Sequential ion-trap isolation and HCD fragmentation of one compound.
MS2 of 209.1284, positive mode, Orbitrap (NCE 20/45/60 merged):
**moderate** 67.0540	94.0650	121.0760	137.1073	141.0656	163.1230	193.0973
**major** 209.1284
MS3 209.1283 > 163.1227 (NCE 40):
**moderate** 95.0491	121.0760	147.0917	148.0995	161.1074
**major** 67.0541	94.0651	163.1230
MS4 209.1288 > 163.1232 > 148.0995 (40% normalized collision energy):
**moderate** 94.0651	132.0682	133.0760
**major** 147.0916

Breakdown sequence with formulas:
C11H17N2O2+ -(CH2O2)-> C10H15N2+ -(CH3)-> C9H12N2+
{"adduct": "[M+H]+", "formula": "C11H16N2O2", "smiles": "CC(C)c1nc2c([nH]1)CC(C(=O)O)CC2"}
